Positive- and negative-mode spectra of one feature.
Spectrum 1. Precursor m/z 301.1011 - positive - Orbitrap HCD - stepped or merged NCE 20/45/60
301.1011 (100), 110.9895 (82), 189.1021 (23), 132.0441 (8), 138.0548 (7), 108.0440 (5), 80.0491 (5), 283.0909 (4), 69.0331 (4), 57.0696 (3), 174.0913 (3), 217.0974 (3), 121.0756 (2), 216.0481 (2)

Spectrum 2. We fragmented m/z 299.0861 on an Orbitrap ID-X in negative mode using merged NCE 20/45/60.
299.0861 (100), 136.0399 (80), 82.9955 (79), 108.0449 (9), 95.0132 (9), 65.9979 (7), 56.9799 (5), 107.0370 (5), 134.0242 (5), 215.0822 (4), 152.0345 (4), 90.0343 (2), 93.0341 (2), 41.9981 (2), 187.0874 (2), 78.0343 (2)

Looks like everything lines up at 300.0938 from 301.1011 as [M+H]+, 300.0934 from 299.0861 as [M-H]- neutral.
Based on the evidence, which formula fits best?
C16H16N2O2S
Base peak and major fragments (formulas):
from the [M-H]- precursor, 215.0822 C12H11N2O2-; 82.9955 C4H3S-
Give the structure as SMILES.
c1(C)cc(NC(=O)c2ccsc2)ccc1N1CCCC1=O
